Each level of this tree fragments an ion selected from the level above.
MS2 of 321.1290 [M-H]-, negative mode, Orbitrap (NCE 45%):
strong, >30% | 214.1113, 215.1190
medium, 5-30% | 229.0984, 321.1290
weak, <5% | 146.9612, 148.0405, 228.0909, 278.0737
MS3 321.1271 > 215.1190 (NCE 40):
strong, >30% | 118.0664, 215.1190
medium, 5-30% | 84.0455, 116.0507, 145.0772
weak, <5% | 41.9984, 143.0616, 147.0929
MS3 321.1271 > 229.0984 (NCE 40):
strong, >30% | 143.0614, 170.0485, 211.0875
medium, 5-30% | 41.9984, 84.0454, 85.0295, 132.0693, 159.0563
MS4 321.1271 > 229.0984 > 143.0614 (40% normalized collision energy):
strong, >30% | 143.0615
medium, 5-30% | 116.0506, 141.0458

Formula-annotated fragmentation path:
C16H21N2O3S- -(C3H6O2S)-> C13H15N2O-
Elemental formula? C16H22N2O3S
Structure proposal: c1(NS(=O)(=O)C(C)C)ccc2c(c1)CN(C(=O)C1CC1)CC2
